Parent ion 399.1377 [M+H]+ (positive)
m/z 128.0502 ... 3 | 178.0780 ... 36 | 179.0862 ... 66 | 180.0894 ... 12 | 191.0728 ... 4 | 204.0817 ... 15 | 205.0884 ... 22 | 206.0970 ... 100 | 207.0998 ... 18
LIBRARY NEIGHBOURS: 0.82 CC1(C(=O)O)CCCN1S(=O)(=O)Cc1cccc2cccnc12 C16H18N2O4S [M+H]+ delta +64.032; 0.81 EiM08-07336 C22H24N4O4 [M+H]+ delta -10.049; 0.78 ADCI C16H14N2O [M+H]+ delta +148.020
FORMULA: C21H22N2O4S
FRAGMENTS: 206.0970 C15H12N+, 204.0817 C15H10N+, 128.0502 C9H6N+
RDBE: 12
SMILES: O=C(CCc1c(-c2ccccc2)[nH]c2ccccc12)NC1CS(=O)(=O)CC1O
INSTRUMENT: Bruker timsTOF Pro 2
COLLISION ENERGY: 60 eV
CCS: 183.7
